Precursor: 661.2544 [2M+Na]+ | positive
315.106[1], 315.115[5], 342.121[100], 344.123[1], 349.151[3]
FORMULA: C19H17N3O2
INSTRUMENT: Bruker timsTOF Pro 2
COLLISION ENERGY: 40 eV
CCS: 250.7
